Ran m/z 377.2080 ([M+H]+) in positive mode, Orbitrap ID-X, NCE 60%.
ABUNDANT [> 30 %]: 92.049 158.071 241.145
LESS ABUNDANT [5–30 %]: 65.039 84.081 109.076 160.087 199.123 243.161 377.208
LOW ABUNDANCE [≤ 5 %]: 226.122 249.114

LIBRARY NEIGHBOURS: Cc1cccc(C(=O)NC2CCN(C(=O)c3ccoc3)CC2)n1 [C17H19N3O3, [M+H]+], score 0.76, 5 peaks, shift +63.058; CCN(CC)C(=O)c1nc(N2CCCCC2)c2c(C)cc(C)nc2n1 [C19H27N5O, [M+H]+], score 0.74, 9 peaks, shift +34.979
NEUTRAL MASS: 376.2012
CANDIDATE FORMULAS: C11H30F2N8S2 (+1.1 ppm), C21H24N6O (-1.2 ppm), C23H33ClS (+4.2 ppm), C18H25FN6O2 (-4.2 ppm), C20H28F4O2 (-4.8 ppm); 32 CHNOPSFCl formulas within 5 ppm
FORMULA: C21H24N6O
PRECURSOR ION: C21H25N6O+
DIAGNOSTIC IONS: 84.081 = tetrahydropyridinium (piperidine type)
SMILES: Cc1cc(C)c2c(N3CCCCC3)nc(C(=O)NCc3cccnc3)nc2n1
NAME: 5,7-DIMETHYL-4-(PIPERIDIN-1-YL)-N-[(PYRIDIN-3-YL)METHYL]PYRIDO[2,3-D]PYRIMIDINE-2-CARBOXAMIDE
